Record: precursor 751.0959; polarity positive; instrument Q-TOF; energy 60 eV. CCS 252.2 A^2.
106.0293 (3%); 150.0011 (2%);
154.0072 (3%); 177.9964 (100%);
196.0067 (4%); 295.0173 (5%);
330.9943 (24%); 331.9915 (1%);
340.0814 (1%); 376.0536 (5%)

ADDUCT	[2M+H]+
FORMULA	C17H14ClN3O3S
SMILES	CN(C)C(=O)c1ccc(Cl)c(NC(=O)c2csc(-c3ccco3)n2)c1
